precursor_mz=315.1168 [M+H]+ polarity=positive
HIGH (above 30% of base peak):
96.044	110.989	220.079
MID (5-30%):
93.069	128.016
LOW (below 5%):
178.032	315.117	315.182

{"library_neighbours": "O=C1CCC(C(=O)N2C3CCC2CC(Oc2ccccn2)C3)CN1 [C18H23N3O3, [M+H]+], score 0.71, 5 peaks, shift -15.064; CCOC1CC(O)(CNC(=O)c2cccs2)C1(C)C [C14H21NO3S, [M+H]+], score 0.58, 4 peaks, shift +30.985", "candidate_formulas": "C17H15F5 (+0.4 ppm), C14H19FN2O3S (-1.6 ppm), C17H18N2O2S (+2.0 ppm), C15H23O3PS (-3.3 ppm), C22H15FO (-3.7 ppm); 25 CHNOPSFCl formulas within 5 ppm", "formula": "C17H18N2O2S", "smiles": "O=C(c1ccsc1)N1C2CCC1CC(Oc1cccnc1)C2", "instrument": "Orbitrap ID-X", "collision_energy": "30% (normalized)"}
